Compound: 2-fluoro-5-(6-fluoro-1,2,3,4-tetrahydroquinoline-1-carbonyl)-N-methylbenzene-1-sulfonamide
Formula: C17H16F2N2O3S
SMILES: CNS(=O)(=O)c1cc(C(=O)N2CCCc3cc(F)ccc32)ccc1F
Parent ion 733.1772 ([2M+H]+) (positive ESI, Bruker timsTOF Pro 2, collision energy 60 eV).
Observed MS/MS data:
strong (>30%): 367.092 216.013
medium (5-30%): 272.088
